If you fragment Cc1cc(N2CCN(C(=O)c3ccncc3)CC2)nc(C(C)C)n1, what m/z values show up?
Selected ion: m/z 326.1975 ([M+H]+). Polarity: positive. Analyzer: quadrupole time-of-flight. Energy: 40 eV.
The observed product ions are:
* 70.0659;4
* 78.0345;6
* 106.0293;33
* 149.0714;3
* 152.1193;3
* 153.1028;8
* 162.1030;3
* 163.1102;3
* 164.1182;3
* 165.1262;3
* 174.1030;3
* 175.0870;100
* 178.1344;22
* 205.1459;3
* 310.1676;6
* 326.1983;72
CCS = 187.6
